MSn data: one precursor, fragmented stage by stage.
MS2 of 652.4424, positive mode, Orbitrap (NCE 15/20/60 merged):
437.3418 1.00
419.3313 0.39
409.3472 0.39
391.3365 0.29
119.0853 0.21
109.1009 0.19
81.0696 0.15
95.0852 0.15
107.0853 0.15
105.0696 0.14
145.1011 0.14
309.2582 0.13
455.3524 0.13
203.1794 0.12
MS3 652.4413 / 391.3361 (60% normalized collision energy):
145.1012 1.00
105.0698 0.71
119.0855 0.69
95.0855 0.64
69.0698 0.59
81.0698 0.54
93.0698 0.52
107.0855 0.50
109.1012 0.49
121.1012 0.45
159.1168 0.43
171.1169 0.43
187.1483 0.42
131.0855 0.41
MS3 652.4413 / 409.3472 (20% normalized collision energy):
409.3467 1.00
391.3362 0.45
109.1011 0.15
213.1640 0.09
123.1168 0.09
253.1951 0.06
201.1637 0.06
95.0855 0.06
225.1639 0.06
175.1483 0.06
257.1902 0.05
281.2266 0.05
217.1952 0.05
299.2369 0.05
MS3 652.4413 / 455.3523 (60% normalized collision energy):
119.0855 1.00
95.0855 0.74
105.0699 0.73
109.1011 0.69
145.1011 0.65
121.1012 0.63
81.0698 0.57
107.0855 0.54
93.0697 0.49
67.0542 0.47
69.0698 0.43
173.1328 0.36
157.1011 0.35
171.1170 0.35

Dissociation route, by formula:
C36H62NO9+, minus C7H19NO9 gives C29H43+
C36H62NO9+, minus C7H17NO8 gives C29H45O+
C36H62NO9+, minus C6H15NO6 gives C30H47O3+
Q: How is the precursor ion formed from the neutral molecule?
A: [M+NH4]+
Q: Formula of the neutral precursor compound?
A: C36H58O9
Q: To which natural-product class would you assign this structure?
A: Terpenoids / Triterpenoids
Q: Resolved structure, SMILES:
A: C(C)(CC=CC(C)(C)O)C1CCC2(C)C3C(OC4OC(CO)C(O)C(O)C4O)C=C4C(CCC(O)C4(C)C)C3(C=O)CCC12C
Q: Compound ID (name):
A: Momordicoside L
Q: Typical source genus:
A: Momordica
